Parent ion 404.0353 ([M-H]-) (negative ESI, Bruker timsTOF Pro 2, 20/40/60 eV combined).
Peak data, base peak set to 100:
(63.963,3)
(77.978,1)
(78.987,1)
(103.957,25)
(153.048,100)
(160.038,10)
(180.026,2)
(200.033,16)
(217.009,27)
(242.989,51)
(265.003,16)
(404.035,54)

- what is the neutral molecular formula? C17H15ClF3NO3S
- Compound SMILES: CC(c1ccc(Cl)cc1)S(=O)(=O)CC(=O)Nc1ccc(C(F)(F)F)cc1
